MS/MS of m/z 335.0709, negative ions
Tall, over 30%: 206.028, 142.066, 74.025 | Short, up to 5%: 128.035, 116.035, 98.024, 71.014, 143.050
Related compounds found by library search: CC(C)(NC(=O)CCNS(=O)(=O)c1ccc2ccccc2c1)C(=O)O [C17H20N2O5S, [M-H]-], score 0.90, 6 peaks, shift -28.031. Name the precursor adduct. [M-H]-. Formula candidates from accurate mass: C15H16N2O5S (+0.5 ppm), C15H13F5O3 (-0.9 ppm), C18H13ClN4O (+1.2 ppm), C14H21ClO5S (-4.9 ppm), C13H13ClF4N4 (+5.0 ppm); 103 CHNOPSFCl formulas within 10 ppm. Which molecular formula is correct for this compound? C15H16N2O5S. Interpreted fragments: 206.028 C10H8NO2S-; 128.035 C5H6NO3-; 74.025 C2H4NO2-. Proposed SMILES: NC(=O)COC(=O)CCNS(=O)(=O)c1ccc2ccccc2c1. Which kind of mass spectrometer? Bruker timsTOF Pro 2. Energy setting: 40 eV. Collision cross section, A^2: 233.4.
